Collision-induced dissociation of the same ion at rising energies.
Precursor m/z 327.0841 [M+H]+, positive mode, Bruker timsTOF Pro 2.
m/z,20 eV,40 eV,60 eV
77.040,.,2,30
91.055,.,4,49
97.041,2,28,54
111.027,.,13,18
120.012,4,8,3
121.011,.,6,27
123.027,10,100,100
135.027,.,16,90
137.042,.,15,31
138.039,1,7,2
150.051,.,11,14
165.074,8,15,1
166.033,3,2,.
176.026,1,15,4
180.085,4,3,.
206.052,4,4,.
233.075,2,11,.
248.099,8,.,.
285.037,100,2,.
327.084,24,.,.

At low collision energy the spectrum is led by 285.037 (C11H13N2O3S2+); at high energy, 123.027 (C7H7S+) takes over.
Give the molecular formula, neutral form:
C14H18N2O3S2
Proposed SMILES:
CC(C)c1ccc(SCc2nc(CS(C)(=O)=O)no2)cc1
